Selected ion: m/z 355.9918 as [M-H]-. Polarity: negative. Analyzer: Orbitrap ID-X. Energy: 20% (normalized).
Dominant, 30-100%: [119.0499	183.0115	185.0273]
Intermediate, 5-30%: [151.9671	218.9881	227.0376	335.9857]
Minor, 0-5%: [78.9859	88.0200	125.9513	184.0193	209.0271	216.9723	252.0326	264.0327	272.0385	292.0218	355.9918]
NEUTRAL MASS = 357.0005
PRECURSOR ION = C12H13Cl2FNO4S-
FORMULA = C12H14Cl2FNO4S
RDBE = 5
CLASS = Benzene and substituted derivatives / Benzenesulfonyl compounds
GROUPS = amide, alcohol, benzene ring
SMILES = CS(=O)(=O)c1ccc(C(O)C(CF)NC(=O)C(Cl)Cl)cc1
NAME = Florfenicol
